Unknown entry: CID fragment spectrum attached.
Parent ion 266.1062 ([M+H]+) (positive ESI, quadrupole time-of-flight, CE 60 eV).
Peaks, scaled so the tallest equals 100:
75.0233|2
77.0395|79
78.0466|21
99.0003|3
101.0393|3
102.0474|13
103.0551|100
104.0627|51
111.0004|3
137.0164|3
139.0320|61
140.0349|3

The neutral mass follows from [M+H]+ as 266.1062 - 1.0073 = 265.0989 Da.
Formula: C13H16ClN3O, +2.8 ppm, RDBE 7 (one of 20 candidates at 10 ppm).
Product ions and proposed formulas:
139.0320 C8H8Cl+, loss of C5H9N3O
104.0627 C8H8+, loss of C5H9ClN3O
103.0551 C8H7+, loss of C5H10ClN3O
102.0474 C8H6+, loss of C5H11ClN3O
77.0395 C6H5+, loss of C7H12ClN3O; phenyl
Which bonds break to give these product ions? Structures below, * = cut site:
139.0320 *Cc1cc(Cl)ccc1C
104.0627 *Cc1cc(*)ccc1C
103.0551 *Cc1cc(*)ccc1C
102.0474 *Cc1cc(*)ccc1C
ID: Cc1ccc(Cl)cc1CNc1nnc(C(C)C)o1  FORMULA: C13H16ClN3O
